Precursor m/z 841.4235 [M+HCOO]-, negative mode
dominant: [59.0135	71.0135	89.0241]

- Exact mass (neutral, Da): 796.4245
- What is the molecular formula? C41H64O15
- Elucidated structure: CC1(C=O)CCC2(C(=O)OC3OC(CO)C(O)C(O)C3O)CCC3(C)C(=CCC4C5(C)CC(O)C(OC6OCC(O)C(O)C6O)C(C)(CO)C5CCC43C)C2C1
- Instrument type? Orbitrap ID-X
- Which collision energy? 60% (normalized)
